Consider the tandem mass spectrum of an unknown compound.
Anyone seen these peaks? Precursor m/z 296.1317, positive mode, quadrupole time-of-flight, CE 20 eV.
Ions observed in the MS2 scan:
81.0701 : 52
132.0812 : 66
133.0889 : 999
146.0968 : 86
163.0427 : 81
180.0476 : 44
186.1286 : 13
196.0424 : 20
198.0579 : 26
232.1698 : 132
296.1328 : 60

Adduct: [M+H]+
Formula: C15H21NO3S
Smiles: Cc1cccc2c1N(S(=O)(=O)CCC1CCCO1)CC2
